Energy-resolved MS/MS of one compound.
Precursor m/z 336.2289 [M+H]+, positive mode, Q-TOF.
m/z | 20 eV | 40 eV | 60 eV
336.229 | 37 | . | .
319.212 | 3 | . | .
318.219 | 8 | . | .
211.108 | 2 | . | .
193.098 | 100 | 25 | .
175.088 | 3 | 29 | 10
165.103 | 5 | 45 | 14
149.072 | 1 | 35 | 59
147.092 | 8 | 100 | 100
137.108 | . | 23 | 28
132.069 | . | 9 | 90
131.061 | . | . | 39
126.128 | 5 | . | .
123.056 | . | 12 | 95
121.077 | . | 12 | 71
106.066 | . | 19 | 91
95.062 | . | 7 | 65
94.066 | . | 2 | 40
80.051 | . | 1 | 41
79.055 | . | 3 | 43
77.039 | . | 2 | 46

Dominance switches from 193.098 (C10H13N2O2+) to 147.092 (C9H11N2+) across the collision energy range.
FORMULA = C18H29N3O3
SMILES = Cn1cc(C(=O)NCC(O)C2CCCCC2)c(C2CCOCC2)n1
